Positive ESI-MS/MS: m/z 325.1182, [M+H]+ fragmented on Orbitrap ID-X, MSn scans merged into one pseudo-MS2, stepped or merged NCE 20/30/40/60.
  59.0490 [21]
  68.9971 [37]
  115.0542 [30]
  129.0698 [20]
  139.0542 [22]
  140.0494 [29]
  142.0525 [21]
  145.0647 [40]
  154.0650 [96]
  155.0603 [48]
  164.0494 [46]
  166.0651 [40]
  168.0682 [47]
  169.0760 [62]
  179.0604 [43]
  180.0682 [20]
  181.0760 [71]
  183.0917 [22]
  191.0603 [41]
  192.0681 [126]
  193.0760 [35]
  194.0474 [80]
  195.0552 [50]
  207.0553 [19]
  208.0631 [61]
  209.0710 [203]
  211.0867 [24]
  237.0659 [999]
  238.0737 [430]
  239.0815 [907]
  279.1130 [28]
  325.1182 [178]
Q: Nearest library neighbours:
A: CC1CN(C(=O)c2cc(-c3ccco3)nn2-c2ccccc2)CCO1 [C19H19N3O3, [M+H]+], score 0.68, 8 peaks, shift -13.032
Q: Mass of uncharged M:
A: 324.1110
Q: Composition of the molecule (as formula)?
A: C18H16N2O4
Q: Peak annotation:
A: 239.0815 C14H11N2O2+, 238.0737 C14H10N2O2+, 237.0659 C14H9N2O2+, 209.0710 C13H9N2O+, 208.0631 C13H8N2O+, 194.0474 C12H6N2O+, 192.0681 C13H8N2+, 181.0760 C12H9N2+
Q: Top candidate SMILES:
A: CC(C)(Oc1cc2c(cc1-c1cncc(C#N)c1)CCO2)C(=O)O
